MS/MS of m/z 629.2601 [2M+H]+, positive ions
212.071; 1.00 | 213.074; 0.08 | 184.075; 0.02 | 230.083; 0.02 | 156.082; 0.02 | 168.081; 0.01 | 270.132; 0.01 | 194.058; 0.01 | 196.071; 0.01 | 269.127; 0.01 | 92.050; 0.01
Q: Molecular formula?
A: C17H18N2O4
Q: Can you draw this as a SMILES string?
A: CCC(NC(=O)c1cccc(OCc2cccnc2)c1)C(=O)O
Q: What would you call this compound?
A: 2-({3-[(pyridin-3-yl)methoxy]phenyl}formamido)butanoic acid
Q: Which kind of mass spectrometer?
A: Bruker timsTOF Pro 2
Q: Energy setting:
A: 60 eV
Q: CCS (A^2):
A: 241.8
